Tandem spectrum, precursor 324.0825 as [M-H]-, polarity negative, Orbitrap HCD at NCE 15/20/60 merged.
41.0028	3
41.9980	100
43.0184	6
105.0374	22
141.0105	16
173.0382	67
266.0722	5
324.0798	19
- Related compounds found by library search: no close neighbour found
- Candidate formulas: C14H16FN3O3S (+0.4 ppm), C14H13F6NO (-1.1 ppm), C22H12FNO (-1.6 ppm), C8H17FN7O2PS (+3.6 ppm), C17H15N3O2S (+3.9 ppm); 33 CHNOPSFCl formulas within 5 ppm
- Empirical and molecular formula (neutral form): C14H16FN3O3S
- Lost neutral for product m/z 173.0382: C8H6FNO
- Which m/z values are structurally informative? 41.9980 = cyanate
- Contained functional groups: amide; thioether; benzene ring; aryl fluoride
- Proposed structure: CCOCCSc1nnc(CNC(=O)c2ccc(F)cc2)o1
